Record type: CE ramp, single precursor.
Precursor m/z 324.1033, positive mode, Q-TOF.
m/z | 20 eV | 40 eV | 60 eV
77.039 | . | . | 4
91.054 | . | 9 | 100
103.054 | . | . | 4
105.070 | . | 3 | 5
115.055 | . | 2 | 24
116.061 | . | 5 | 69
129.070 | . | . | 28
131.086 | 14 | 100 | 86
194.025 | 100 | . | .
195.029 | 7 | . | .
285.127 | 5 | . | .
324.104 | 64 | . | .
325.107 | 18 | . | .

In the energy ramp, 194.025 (C7H9NNaO2S+) starts as the base peak and 91.054 (C7H7+) ends as it.
Adduct: [M+Na]+
Fragments: 194.025 C7H9NNaO2S+, 131.086 C10H11+, 129.070 C10H9+, 116.061 C9H8+, 91.054 C7H7+
Formula: C17H19NO2S
Smiles: Cc1ccc(S(=O)(=O)NC2CCc3cc(C)ccc32)cc1
Name: 4-methyl-N-(5-methyl-2,3-dihydro-1H-inden-1-yl)benzene-1-sulfonamide
